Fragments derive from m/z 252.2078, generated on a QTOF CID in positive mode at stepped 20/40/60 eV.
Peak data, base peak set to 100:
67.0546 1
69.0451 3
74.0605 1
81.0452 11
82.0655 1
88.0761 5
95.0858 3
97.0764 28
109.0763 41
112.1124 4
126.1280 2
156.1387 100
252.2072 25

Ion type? [M+H]+. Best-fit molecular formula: C14H25N3O. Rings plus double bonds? 4. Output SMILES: CCn1ccnc1CN1CC(C)(C)CCC1CO.
